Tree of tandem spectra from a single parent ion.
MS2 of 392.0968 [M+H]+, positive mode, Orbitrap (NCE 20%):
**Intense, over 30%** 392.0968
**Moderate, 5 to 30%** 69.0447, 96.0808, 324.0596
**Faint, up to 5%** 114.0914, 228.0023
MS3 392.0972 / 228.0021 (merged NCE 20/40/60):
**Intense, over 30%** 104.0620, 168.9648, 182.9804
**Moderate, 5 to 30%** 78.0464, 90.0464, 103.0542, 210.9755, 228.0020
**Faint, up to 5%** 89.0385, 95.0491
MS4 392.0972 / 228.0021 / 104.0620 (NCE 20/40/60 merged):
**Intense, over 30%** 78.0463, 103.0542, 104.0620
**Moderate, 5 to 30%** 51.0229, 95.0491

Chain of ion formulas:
C18H23BrN3O2+, minus C9H12N2O gives C9H11BrNO+, minus CH3BrNO gives C8H8+
Formula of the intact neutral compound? C18H22BrN3O2. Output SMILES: O=C(CCc1cccc(Br)c1)NC1CC(Cn2ccnc2)CC1O.
